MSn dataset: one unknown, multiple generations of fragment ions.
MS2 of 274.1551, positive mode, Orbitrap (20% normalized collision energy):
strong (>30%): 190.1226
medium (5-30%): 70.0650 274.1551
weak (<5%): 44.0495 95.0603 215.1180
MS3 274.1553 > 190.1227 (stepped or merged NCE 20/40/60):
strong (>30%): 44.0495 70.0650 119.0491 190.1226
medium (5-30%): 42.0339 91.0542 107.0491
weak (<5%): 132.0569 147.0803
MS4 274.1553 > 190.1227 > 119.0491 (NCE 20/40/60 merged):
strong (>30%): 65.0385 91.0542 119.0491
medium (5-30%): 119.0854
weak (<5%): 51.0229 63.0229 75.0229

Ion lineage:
C15H20N3O2+ -(C3H4N2O)-> C12H16NO+ -(C4H9N)-> C8H7O+
{"adduct": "[M+H]+", "formula": "C15H19N3O2", "smiles": "c1cc(O)ccc1C1CCN(Cc2noc(C)n2)CC1"}
